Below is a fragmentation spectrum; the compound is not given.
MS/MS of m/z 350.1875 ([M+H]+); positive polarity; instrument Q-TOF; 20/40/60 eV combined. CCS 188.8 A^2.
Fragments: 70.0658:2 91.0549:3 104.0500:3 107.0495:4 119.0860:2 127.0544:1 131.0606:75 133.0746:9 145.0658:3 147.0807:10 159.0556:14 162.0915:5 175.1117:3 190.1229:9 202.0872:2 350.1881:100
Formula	C21H23N3O2
Smiles	CCOc1ccc(C2CCCN2C(=O)Cc2c[nH]c3ncccc23)cc1
